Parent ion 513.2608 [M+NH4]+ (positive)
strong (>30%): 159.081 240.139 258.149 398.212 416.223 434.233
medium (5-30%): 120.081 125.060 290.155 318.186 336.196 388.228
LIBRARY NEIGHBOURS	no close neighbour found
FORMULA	C28H33NO7
CLASS	Alkaloids and derivatives > Cytochalasans
NP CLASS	Alkaloids > Pseudoalkaloids > Cytochalasan alkaloids
SMILES	c1(CC2NC(=O)C34OC(=O)OC=CC(C)(O)C(=O)C(C)CC=CC3C3OC3(C)C(C)C24)ccccc1
REPORTED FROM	Mariannaea elegans, Aspergillus flavipes, Aspergillus clavatus, Rosellinia necatrix and 2 more
INSTRUMENT	Orbitrap ID-X
COLLISION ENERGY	20% (normalized)
